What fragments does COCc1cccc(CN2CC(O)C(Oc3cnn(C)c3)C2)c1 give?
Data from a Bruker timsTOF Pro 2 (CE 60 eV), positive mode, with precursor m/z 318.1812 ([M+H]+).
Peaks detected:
M/Z,Abund [%],annotation
77.0393,42,C6H5+
79.0549,40,C6H7+
103.0548,37,C8H7+
105.0703,100,C8H9+
Ion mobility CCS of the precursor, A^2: 181.4
